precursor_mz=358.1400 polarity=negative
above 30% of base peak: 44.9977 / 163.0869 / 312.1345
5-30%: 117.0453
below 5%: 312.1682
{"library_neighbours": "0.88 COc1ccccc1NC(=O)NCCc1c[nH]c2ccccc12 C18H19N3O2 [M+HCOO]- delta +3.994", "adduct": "[M+HCOO]-", "candidate_formulas": "C12H20ClN7O (0.0 ppm), C13H23F3NO2P (-0.2 ppm), C12H19F4N3O2 (+1.5 ppm), C17H19N3O3 (-2.7 ppm), C9H21ClFN7O2 (-3.6 ppm); 17 CHNOPSFCl formulas within 5 ppm", "formula": "C17H19N3O3", "fragments": "312.1345 C17H18N3O3-, 163.0869 C9H11N2O-, 117.0453 C7H5N2-", "groups": "methoxy, urea, benzene ring", "smiles": "N(C(=O)NN=Cc1ccccc1OCC)c1ccc(OC)cc1", "instrument": "Orbitrap ID-X", "collision_energy": "NCE 15"}
